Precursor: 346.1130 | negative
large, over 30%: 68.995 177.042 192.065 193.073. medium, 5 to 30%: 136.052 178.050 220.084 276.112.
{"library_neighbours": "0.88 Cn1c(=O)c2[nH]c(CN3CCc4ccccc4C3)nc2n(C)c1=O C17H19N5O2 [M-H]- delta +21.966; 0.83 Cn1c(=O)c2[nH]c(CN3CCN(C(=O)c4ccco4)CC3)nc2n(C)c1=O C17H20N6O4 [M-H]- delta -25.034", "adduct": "[M-H]-", "neutral_mass": "347.1205", "formula": "C13H16F3N5O3", "fragments": "220.084 C9H10N5O2-, 193.073 C8H9N4O2-, 178.050 C7H6N4O2-, 177.042 C7H5N4O2-, 68.995 CF3-", "smiles": "Cn1c(=O)c2[nH]c(CN3CCC(O)(C(F)(F)F)C3)nc2n(C)c1=O", "instrument": "Orbitrap ID-X", "collision_energy": "60% (normalized)"}
